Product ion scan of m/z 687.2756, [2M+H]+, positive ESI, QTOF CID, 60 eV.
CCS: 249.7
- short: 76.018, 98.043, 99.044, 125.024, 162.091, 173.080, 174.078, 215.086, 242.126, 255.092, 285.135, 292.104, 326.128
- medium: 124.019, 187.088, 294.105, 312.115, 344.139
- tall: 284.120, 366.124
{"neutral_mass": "343.1332", "formula": "C18H18FN3O3", "fragments": "312.115 C17H15FN3O2+, 124.019 C6H3FNO+", "groups": "amide, methoxy, benzene ring, pyridine, aryl fluoride", "smiles": "COCC(=O)N1CCCc2ccc(NC(=O)c3ncccc3F)cc21"}
